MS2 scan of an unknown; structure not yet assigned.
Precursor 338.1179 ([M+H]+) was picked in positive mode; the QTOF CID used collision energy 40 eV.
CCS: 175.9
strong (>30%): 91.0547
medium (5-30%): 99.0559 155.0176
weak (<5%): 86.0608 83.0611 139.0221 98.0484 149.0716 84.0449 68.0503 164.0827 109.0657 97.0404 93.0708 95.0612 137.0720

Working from [M+H]+: M = 338.1179 - 1.0073 = 337.1106 Da.
69 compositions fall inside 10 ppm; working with C15H19N3O4S (+3.0 ppm; RDBE 8).
The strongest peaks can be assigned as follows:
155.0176 C7H7O2S+, loss of C8H13N3O2
99.0559 C4H7N2O+, loss of C11H13NO3S
91.0547 C7H7+, loss of C8H13N3O4S
86.0608 C4H8NO+, loss of C11H12N2O3S
Fragmentation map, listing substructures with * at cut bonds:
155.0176 *S(=O)(=O)c1cccc(C)c1
99.0559 *Oc1cnn(C)c1
91.0547 *c1cccc(C)c1
86.0608 *C1CN(*)CC1O
This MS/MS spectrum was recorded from Cc1cccc(S(=O)(=O)N2CC(O)C(Oc3cnn(C)c3)C2)c1, which has the formula C15H19N3O4S.
